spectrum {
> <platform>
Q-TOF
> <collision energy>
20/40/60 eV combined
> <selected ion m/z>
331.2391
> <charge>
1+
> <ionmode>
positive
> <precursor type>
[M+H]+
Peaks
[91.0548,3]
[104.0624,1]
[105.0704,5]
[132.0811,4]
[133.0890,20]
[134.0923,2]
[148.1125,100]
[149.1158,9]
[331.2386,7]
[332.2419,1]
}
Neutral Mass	330.2307
Precursor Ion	C20H31N2O2+
Fragments	148.1125 C10H14N+, 133.0890 C9H11N+, 132.0811 C9H10N+, 105.0704 C8H9+, 91.0548 C7H7+
Diagnostic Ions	91.0548 = benzyl/tropylium
Formula	C20H30N2O2
Rdbe	7
Groups	amide; tertiary amine; benzene ring; pyrrolidine
Smiles	CCOC1CC2(CCN(C(=O)C(Cc3ccccc3)N(C)C)C2)C1
